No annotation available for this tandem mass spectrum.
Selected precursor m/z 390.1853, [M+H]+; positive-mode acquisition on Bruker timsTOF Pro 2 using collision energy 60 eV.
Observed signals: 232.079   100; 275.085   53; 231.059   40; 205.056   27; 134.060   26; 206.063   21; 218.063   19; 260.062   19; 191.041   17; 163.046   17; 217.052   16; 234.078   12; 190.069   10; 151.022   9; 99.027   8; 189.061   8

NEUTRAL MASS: 389.1773
PRECURSOR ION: C20H28N3O3S+
FRAGMENTS: 275.085 C14H15N2O2S+, 260.062 C13H12N2O2S+, 232.079 C13H14NOS+, 231.059 C12H11N2OS+, 218.063 C12H12NOS+, 206.063 C11H12NOS+, 205.056 C11H11NOS+, 191.041 C10H9NOS+
FORMULA: C20H27N3O3S
RDBE: 9
GROUPS: alcohol; methoxy; urea; benzene ring; piperidine; thiazole
SMILES: Cc1nc(-c2ccc(OC)cc2)sc1C(C)NC(=O)N1CCC(C)(O)CC1
